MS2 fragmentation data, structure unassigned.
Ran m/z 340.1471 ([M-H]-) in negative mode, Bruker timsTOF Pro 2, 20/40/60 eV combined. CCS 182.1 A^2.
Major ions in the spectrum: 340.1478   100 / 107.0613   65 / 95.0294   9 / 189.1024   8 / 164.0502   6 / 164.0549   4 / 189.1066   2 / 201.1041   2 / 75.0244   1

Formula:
C19H20FN3O2
Substructures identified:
amide; benzene ring; pyridine; piperidine; aryl fluoride
Resolved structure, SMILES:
Cc1cccc(NC(=O)C2CCCN(C(=O)c3cccc(F)c3)C2)n1
